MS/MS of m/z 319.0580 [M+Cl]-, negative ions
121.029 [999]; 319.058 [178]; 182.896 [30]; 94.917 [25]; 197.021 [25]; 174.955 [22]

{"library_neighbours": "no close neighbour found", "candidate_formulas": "C12H11F3N4O (+0.4 ppm), C11H18F2O4S (-2.8 ppm), C10H16N6S2 (+2.9 ppm), C13H16O7 (-3.5 ppm), C15H10F2N4 (+4.4 ppm); 17 CHNOPSFCl formulas within 5 ppm", "formula": "C13H16O7", "precursor_ion": "C13H16ClO7-", "class": "Organic oxygen compounds > Organooxygen compounds > Carbohydrates and carbohydrate conjugates", "groups": "aldehyde, alcohol, glycoside, benzene ring", "smiles": "O=Cc1ccc(OC2OC(CO)C(O)C(O)C2O)cc1", "name": "Helicide", "instrument": "Orbitrap ID-X", "collision_energy": "stepped or merged NCE 15/20/60"}
